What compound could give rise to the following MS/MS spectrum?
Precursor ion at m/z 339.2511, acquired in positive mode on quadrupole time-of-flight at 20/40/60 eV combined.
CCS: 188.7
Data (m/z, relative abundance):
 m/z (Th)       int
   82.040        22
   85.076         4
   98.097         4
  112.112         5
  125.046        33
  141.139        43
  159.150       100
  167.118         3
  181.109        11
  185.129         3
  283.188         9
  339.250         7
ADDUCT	[M+H]+
PRECURSOR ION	C16H31N6O2+
FRAGMENTS	159.150 C8H19N2O+; 141.139 C8H17N2+; 125.046 C4H5N4O+
FORMULA	C16H30N6O2
NAME	N-[(1-tert-butyl-1H-1,2,4-triazol-5-yl)methyl]-4-(2-hydroxy-2-methylpropyl)piperazine-1-carboxamide
SMILES	CC(C)(O)CN1CCN(C(=O)NCc2ncnn2C(C)(C)C)CC1
